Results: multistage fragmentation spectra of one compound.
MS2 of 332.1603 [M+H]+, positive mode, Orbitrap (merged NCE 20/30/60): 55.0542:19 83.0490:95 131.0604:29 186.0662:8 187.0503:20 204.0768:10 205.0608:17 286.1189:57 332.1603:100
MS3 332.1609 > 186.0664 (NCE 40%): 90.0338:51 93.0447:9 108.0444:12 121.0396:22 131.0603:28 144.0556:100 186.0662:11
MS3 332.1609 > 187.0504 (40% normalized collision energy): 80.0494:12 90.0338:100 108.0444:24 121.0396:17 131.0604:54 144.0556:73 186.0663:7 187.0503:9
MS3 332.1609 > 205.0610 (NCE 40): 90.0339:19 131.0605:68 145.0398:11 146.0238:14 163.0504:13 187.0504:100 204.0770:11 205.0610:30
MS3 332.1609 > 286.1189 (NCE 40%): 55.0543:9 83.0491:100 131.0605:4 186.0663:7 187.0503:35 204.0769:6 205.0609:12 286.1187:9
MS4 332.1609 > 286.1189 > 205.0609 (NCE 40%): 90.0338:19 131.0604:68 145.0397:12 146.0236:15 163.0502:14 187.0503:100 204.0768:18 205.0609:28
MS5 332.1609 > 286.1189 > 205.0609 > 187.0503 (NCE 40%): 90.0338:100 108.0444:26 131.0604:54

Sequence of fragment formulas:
C17H22N3O4+ -(C7H14O3)-> C10H8N3O+
C17H22N3O4+ -(C7H15NO2)-> C10H7N2O2+
C17H22N3O4+ -(C2H6O)-> C15H16N3O3+
Formula: C17H21N3O4
Smiles: CCOC1COCCC1NC(=O)c1cccn2c(=O)cc(C)nc12
